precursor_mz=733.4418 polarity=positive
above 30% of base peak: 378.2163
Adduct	[2M+Na]+
Formula	C21H29N3O2
Fragments	378.2163 C21H29N3NaO2+
Instrument	Bruker timsTOF Pro 2
Collision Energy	40 eV
Ccs	265.9
